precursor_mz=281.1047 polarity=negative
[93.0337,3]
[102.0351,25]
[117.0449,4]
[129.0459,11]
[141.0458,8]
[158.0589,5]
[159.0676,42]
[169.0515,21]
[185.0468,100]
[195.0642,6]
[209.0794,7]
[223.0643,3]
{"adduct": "[M-H]-", "neutral_mass": "282.1117", "formula": "C15H14N4O2", "fragments": "185.0468 C9H5N4O-; 169.0515 C9H5N4-; 159.0676 C8H7N4-; 129.0459 C8H5N2-", "smiles": "Cc1cc(C(=O)Nc2cc(-c3cccnc3)n[nH]2)c(C)o1", "instrument": "Bruker timsTOF Pro 2", "collision_energy": "60 eV", "ccs": "170.4"}
